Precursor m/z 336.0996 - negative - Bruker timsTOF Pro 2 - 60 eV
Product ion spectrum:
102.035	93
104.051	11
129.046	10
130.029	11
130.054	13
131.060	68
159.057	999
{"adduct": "[M-H]-", "formula": "C18H15N3O4", "groups": "amide; benzene ring", "smiles": "O=C(Cc1n[nH]c(=O)c2ccccc12)Nc1ccc2c(c1)OCCO2", "name": "N-(2,3-dihydro-1,4-benzodioxin-6-yl)-2-(4-oxo-3,4-dihydrophthalazin-1-yl)acetamide"}
